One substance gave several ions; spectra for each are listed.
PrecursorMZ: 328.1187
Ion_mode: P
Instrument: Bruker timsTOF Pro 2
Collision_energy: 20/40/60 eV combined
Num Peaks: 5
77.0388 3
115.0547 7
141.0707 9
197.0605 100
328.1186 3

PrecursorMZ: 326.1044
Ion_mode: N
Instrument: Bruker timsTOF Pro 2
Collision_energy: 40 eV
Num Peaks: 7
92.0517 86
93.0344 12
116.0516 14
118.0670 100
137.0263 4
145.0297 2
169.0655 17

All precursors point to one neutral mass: 327.1114 from 328.1187 as [M+H]+, 327.1117 from 326.1044 as [M-H]-.
Question: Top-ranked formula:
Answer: C18H17NO5
Question: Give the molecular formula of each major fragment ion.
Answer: from the [M+H]+ precursor, 197.0605 C13H9O2+, 141.0707 C11H9+
Question: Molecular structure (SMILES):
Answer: O=C(O)C1CN(C(=O)c2ccccc2Oc2ccccc2)CCO1
